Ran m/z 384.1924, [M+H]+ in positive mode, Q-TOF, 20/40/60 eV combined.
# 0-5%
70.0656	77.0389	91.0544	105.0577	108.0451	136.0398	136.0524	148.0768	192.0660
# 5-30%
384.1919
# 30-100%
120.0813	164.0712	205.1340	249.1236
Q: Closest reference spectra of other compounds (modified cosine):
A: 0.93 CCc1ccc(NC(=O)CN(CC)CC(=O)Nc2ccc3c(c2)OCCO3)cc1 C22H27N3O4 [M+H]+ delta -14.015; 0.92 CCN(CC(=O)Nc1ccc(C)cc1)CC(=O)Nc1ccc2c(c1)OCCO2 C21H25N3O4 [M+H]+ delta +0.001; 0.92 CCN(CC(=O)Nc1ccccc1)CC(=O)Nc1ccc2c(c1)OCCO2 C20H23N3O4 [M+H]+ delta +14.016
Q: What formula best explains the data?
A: C21H25N3O4
Q: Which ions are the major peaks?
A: 205.1340 C12H17N2O+; 164.0712 C9H10NO2+; 120.0813 C8H10N+
Q: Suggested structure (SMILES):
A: CCN(CC(=O)Nc1ccc2c(c1)OCCO2)CC(=O)N(C)c1ccccc1
